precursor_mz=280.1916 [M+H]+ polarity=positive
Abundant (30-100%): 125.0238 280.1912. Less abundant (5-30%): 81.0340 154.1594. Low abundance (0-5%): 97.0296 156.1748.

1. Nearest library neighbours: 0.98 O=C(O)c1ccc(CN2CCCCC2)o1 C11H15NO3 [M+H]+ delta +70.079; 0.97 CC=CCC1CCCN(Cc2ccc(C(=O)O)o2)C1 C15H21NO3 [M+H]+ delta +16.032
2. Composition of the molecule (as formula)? C16H25NO3
3. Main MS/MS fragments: 154.1594 C10H20N+, 125.0238 C6H5O3+, 81.0340 C5H5O+
4. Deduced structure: CC(C)CC1CCCCCN1Cc1ccc(C(=O)O)o1
5. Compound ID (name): 5-{[2-(2-methylpropyl)azepan-1-yl]methyl}furan-2-carboxylic acid
6. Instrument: Bruker timsTOF Pro 2
7. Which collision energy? 20 eV
8. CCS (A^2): 167.6
